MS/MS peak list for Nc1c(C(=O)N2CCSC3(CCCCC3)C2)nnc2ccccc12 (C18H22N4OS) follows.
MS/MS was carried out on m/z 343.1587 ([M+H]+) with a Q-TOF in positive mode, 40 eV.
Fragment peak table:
Dominant [above 30% of base peak]: m/z 343.160 172.051
Intermediate [5-30%]: m/z 249.081 231.070 189.078 172.116 171.067 146.072 144.054 117.045 116.050 95.086
Minor [below 5%]: m/z 325.148 266.129 215.094 204.024 186.056 174.064 112.113 93.071
